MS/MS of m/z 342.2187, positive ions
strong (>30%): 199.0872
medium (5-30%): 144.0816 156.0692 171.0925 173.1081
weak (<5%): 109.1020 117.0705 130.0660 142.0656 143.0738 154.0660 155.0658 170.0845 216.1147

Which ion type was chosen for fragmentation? [M+H]+
Neutral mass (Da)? 341.2103
Formulas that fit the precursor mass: C13H27N9S (+1.2 ppm), C12H29ClFN7O (+2.4 ppm), C20H27N3O2 (+3.2 ppm), C15H27F4N3O (+7.0 ppm); 27 CHNOPSFCl formulas within 10 ppm
What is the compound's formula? C20H27N3O2
Q: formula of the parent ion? C20H28N3O2+
Annotated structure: C(CC1CCCCC1O)NC(=O)c1ccc(C)c(-c2cnn(C)c2)c1
MS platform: Bruker timsTOF Pro 2
Which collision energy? 40 eV
CCS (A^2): 192.9
